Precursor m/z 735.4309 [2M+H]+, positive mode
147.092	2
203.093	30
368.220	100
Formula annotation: C19H25N7O
Label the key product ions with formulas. 368.220 C19H26N7O+; 203.093 C10H11N4O+
Which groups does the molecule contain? amide; piperidine; pyrazole
Report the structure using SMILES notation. CCn1cc(C(=O)N2CCC(c3c[nH]nc3C)CC2)c(-c2cnn(C)c2)n1
MS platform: Bruker timsTOF Pro 2
Which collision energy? 20/40/60 eV combined
CCS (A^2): 278.1
